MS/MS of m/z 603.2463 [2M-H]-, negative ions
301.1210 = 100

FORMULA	C16H18N2O4
PRECURSOR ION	C32H35N4O8-
FRAGMENTS	301.1210 C16H17N2O4-
RDBE	9
SMILES	CC(C)c1cc(C(=O)Nc2cccc(CCC(=O)O)c2)on1
NAME	3-{3-[3-(propan-2-yl)-1,2-oxazole-5-amido]phenyl}propanoic acid
INSTRUMENT	Bruker timsTOF Pro 2
COLLISION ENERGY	20 eV
CCS	233.6
